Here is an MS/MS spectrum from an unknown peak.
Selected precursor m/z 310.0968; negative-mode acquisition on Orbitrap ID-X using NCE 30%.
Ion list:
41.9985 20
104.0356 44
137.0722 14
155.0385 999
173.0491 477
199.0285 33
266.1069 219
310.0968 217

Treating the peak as [M-H]- leaves a neutral of 310.0968 + 1.0073 = 311.1041 Da.
Taking C14H18ClN3O3 from the 19 candidates at 5 ppm (+1.3 ppm error, RDBE 7).
Fragment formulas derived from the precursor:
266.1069 C13H17ClN3O-, loss of carbon dioxide (CO2)
155.0385 C7H8ClN2-, loss of C7H9NO3
Bond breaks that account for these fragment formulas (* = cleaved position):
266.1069 *C1(C)CCN(C(=O)c2nc(C(C)C)ncc2Cl)C1
155.0385 *c1nc(C(C)C)ncc1Cl
Note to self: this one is C1(C)(C(=O)O)CCN(C(=O)c2nc(C(C)C)ncc2Cl)C1, C14H18ClN3O3.
Chiral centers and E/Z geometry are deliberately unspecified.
